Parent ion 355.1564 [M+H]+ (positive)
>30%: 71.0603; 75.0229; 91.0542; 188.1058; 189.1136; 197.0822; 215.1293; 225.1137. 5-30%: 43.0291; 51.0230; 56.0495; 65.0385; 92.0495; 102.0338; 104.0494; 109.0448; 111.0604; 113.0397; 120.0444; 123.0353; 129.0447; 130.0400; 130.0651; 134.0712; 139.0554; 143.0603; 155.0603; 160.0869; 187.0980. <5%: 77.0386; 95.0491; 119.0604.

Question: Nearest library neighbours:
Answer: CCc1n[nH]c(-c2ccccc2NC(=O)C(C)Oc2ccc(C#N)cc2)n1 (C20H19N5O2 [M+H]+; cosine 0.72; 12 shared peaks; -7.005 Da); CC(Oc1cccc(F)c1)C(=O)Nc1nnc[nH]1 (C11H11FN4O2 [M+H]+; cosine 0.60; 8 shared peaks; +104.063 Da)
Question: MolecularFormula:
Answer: C19H19FN4O2
Question: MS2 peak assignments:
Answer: 225.1137 C13H13N4+; 215.1293 C12H15N4+; 189.1136 C10H13N4+
Question: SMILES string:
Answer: CCc1nc(-c2ccccc2NC(=O)C(C)Oc2ccccc2F)n[nH]1
Question: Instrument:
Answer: Orbitrap ID-X, MSn scans merged into one pseudo-MS2
Question: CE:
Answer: merged NCE 20/30/40/60
